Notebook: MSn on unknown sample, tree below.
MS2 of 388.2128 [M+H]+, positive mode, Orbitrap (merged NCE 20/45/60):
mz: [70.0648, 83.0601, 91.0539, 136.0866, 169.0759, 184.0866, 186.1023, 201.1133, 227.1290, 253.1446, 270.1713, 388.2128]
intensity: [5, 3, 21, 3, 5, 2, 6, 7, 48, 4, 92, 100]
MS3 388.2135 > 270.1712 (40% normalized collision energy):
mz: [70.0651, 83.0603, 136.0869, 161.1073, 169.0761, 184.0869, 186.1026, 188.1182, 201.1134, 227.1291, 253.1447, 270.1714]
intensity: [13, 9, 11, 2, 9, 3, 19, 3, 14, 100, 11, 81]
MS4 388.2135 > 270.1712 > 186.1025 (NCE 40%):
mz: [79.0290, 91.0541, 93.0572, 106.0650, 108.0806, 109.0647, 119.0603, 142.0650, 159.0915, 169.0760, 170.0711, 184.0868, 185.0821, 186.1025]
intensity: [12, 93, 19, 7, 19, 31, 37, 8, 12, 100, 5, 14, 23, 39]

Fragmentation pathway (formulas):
C23H26N5O+ -(C8H6O)-> C15H20N5+ -(C4H8N2)-> C11H12N3+
Formula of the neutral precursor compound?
C23H25N5O
Structural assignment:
Cc1ccc(Nc2ccc(N3CCN(C(=O)Cc4ccccc4)CC3)nn2)cc1
